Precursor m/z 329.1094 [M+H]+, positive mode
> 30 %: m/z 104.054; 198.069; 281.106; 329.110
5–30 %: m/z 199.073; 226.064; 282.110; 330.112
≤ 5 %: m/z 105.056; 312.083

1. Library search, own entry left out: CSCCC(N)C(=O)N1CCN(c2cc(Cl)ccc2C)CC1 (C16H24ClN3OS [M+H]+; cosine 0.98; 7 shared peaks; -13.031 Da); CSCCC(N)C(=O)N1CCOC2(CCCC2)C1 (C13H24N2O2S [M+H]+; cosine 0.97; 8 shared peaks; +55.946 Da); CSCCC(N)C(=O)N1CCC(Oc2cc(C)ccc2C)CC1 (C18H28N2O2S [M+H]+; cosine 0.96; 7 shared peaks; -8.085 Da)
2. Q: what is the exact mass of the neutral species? 328.1012
3. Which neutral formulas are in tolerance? C15H21ClN2O2S (+2.7 ppm), C7H16F4N4O6 (+4.7 ppm), C11H19F2N2O5P (+6.6 ppm); 73 CHNOPSFCl formulas within 10 ppm
4. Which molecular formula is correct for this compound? C15H21ClN2O2S
5. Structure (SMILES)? CSCCC(N)C(=O)N1CCOC(c2ccccc2Cl)C1
6. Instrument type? Bruker timsTOF Pro 2
7. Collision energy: 20 eV
8. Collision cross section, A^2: 177.4
